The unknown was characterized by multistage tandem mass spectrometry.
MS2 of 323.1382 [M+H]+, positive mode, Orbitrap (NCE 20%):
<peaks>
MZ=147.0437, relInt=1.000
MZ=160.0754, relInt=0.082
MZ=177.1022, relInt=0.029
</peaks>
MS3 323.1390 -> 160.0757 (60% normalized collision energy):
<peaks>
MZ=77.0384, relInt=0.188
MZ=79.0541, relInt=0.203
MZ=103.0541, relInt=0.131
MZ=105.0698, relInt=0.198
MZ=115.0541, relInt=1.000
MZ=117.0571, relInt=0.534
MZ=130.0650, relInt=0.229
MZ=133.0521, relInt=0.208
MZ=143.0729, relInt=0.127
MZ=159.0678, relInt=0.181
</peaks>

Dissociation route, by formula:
C19H19N2O3+ -(C9H9NO2)-> C10H10NO+
FORMULA	C19H18N2O3
CLASS	Organoheterocyclic compounds / Indoles and derivatives
SMILES	C(CNC(=O)C=Cc1ccc(O)cc1)c1c[nH]c2ccc(O)cc12
NAME	N-(p-Coumaroyl) Serotonin
